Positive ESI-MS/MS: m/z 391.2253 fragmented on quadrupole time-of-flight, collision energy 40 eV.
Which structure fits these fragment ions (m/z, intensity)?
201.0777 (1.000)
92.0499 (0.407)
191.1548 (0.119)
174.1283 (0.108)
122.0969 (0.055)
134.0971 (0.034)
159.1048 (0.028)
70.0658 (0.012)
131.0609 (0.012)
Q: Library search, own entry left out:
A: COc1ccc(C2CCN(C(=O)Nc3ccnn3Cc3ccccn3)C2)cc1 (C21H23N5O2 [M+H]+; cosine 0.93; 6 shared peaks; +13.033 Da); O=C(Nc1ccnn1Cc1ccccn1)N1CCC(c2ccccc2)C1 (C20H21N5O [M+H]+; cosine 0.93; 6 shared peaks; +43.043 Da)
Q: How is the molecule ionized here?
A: [M+H]+
Q: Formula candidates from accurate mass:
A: C22H26N6O (+3.1 ppm), C14H27F5N6O (+3.5 ppm), C16H33F3N2O3S (+4.2 ppm), C15H31N6O4P (+9.2 ppm); 63 CHNOPSFCl formulas within 10 ppm
Q: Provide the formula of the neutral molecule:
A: C22H26N6O
Q: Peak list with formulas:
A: 201.0777 C10H9N4O+; 191.1548 C12H19N2+; 92.0499 C6H6N+
Q: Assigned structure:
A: CCC1CN(C)c2ccccc2CN1C(=O)Nc1ccnn1Cc1ccccn1
